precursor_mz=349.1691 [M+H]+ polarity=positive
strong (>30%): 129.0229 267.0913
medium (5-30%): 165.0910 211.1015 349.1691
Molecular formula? C17H24N4O2S
Double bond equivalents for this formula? 8
Give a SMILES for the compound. c1cc(OCC)ccc1OCCSc1nnnn1C1CCCCC1
Structure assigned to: 1-Cyclohexyl-5-[2-(4-ethoxy-phenoxy)-ethylsulfanyl]-1H-tetrazole
MS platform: Orbitrap ID-X
Energy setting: 20% (normalized)
